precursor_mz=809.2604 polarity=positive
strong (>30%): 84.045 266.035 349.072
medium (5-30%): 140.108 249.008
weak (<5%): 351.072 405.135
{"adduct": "[2M+H]+", "formula": "C17H20N6O4S", "precursor_ion": "C34H41N12O8S2+", "fragments": "140.108 C8H14NO+, 84.045 C4H6NO+", "smiles": "CC(C)(C)N1CC(NC(=O)c2ccc3c(c2)S(=O)(=O)Nc2ncnn2-3)CC1=O", "instrument": "Bruker timsTOF Pro 2", "collision_energy": "60 eV", "ccs": "266.3"}
